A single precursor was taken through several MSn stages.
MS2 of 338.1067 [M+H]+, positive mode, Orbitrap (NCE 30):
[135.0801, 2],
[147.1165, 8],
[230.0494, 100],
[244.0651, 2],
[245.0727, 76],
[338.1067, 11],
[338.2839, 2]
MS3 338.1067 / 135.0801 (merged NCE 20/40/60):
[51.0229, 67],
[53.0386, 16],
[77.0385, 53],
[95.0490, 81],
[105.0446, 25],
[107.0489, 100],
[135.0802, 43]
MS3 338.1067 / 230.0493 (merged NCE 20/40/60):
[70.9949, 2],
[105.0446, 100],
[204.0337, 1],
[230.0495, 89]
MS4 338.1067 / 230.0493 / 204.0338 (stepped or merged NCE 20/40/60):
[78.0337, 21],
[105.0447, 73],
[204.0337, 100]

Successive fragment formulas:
C17H16N5OS+, minus C8H5N5S gives C9H11O+
C17H16N5OS+, minus C7H8O gives C10H8N5S+, minus C2H2 gives C8H6N5S+
State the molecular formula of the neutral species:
C17H15N5OS
Q: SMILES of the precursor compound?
CCC(Oc1ccccc1)c1nn2c(-c3cccnc3)nnc2s1
